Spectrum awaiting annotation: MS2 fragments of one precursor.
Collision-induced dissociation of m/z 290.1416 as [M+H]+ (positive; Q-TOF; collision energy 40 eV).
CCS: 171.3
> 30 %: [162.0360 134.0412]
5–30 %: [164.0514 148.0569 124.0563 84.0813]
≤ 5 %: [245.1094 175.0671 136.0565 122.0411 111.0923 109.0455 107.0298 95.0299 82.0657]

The [M+H]+ assignment implies a neutral mass of 290.1416 - 1.0073 = 289.1343 Da.
A 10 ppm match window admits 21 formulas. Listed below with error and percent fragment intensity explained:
C6H18ClF2N9 +0.5 ppm, 75%
C14H16FN5O +1.5 ppm, 100%
C13H23NO4S -1.6 ppm, 74%
Formula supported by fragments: C14H16FN5O, +1.5 ppm, RDBE 9.
Assigned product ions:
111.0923 C6H11N2+, loss of C8H6FN3O
109.0455 C7H6F+, loss of C7H11N5O; fluorobenzyl
95.0299 C6H4F+, loss of C8H13N5O
84.0813 C5H10N+, loss of C9H7FN4O
Annotated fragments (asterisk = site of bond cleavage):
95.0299 *c1ccc(F)cc1
Verdict: 1-{1-[1-(4-fluorophenyl)-1H-1,2,3-triazole-4-carbonyl]pyrrolidin-2-yl}methanamine, formula C14H16FN5O, SMILES NCC1CCCN1C(=O)c1cn(-c2ccc(F)cc2)nn1.
